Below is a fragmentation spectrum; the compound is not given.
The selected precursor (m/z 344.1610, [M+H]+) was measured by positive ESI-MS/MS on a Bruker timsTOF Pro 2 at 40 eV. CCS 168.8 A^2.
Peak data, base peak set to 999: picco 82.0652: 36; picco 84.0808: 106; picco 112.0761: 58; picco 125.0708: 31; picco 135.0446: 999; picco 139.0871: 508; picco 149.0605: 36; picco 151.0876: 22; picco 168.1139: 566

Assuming [M+H]+, what neutral mass results? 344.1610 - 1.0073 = 343.1537 Da.
52 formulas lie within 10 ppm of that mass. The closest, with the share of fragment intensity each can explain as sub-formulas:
C11H21N9O2S -0.5 ppm, 100%
C18H21N3O4 +1.5 ppm, 100%
C15H22FN3O5 -1.8 ppm, 100%
C13H22ClN7O2 +4.0 ppm, 100%
C12H22N7O3P +4.5 ppm, 100%
Result: C18H21N3O4 (+1.5 ppm, RDBE 10). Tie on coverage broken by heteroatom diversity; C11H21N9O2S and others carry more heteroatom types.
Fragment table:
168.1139 C8H14N3O+, loss of C10H8O3
139.0871 C7H11N2O+, loss of C11H11NO3
135.0446 C8H7O2+, loss of C10H15N3O2; methylenedioxybenzyl or methoxybenzoyl
112.0761 C6H10NO+, loss of C12H12N2O3
84.0808 C5H10N+, loss of C13H12N2O4; tetrahydropyridinium (piperidine type)
Substructure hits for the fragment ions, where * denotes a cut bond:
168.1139 *N1CCCC(c2nc(C)no2)C1
135.0446 *Cc1ccc2c(c1)OCO2
112.0761 *C(=O)N1CCCC(*)C1
84.0808 *C1CCCN(*)C1
Assigned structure Cc1noc(C2CCCN(C(=O)CCc3ccc4c(c3)OCO4)C2)n1; molecular formula C18H21N3O4.
